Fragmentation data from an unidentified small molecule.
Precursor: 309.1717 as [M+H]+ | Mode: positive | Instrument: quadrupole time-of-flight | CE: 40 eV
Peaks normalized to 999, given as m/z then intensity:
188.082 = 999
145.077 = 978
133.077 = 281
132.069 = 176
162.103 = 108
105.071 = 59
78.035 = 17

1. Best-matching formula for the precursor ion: C18H21N4O+
2. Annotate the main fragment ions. 188.082 C10H10N3O+; 145.077 C9H9N2+; 133.077 C8H9N2+
3. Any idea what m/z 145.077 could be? C9H9N2+
4. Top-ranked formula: C18H20N4O
5. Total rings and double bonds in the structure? 11
6. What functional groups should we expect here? urea, benzene ring, pyridine, imidazole
7. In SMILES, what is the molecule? Cc1cccc(CNC(=O)NCCc2cn3ccccc3n2)c1
